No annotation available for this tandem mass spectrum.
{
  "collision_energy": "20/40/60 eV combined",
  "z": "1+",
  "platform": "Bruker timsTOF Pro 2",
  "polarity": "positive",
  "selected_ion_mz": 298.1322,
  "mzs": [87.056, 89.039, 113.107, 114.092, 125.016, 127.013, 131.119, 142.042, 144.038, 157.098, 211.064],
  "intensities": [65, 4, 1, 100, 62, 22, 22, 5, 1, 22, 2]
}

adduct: [M+H]+
formula: C14H20ClN3O2
groups: amide; urea; benzene ring; aryl chloride
smiles: CC(C)C(=O)NCCNC(=O)NCc1ccc(Cl)cc1
